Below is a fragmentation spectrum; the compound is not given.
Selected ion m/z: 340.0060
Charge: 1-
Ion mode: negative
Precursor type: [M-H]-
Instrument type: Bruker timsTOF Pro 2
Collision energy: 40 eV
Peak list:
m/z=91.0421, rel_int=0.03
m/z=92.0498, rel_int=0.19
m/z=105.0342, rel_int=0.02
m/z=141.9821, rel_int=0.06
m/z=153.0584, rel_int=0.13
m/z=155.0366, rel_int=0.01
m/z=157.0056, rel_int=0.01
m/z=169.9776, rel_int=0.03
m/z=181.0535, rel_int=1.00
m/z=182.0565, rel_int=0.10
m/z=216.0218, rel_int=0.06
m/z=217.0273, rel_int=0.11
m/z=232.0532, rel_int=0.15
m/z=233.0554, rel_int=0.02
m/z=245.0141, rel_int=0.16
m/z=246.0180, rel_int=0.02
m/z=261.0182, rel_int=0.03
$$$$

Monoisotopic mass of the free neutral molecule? 341.0125
Q: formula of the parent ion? C14H11ClNO5S-
Annotate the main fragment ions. 245.0141 C12H7NO3S-, 169.9776 C7H3ClO3-, 92.0498 C6H6N-
What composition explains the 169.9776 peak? C7H3ClO3-
Which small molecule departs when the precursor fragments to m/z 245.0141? C2H4ClO2
So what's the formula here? C14H12ClNO5S
What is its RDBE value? 9
Which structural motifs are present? carboxylic acid; methoxy; aniline nitrogen; sulfonamide; benzene ring; aryl chloride
Inferred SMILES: COc1cc(S(=O)(=O)Nc2ccccc2)c(Cl)cc1C(=O)O
So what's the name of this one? 5-chloro-2-methoxy-4-(phenylsulfamoyl)benzoic acid
